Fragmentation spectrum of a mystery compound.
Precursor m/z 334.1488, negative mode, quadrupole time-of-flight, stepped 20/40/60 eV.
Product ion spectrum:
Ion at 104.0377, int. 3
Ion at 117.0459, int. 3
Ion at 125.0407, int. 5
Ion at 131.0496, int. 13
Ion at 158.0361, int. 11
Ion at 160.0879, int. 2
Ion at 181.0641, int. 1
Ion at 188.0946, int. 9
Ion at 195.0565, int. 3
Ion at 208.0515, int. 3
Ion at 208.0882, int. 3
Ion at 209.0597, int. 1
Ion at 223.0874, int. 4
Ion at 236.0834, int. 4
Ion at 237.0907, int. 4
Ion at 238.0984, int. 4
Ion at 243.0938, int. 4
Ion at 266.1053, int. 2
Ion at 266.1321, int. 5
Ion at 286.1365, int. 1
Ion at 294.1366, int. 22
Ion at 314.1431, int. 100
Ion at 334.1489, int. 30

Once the [M-H]- adduct is accounted for, M = 334.1488 + 1.0073 = 335.1561 Da.
We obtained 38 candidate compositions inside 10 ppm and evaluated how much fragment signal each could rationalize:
C16H19F2N5O +0.9 ppm, 83%
C8H23F2N7O3S +2.9 ppm, 77%
C14H24F2N3O2P -4.0 ppm, 80%
Given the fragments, C16H19F2N5O is the most plausible formula (+0.9 ppm; RDBE 9).
Fragment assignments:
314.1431 C16H17FN5O-, loss of hydrogen fluoride (FH)
294.1366 C16H16N5O-, loss of F2H2
188.0946 C9H10N5-, loss of C7H8F2O
131.0496 C9H7O-, loss of C7H11F2N5
125.0407 C7H6FO-, loss of C9H12FN5
Likely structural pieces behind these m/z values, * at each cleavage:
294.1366 *C1(*)CCCC1CC(=O)Nc1cccc(-c2nnnn2CC)c1
188.0946 *Nc1cccc(-c2nnnn2CC)c1
Match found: C16H19F2N5O / CCn1nnnc1-c1cccc(NC(=O)CC2CCCC2(F)F)c1
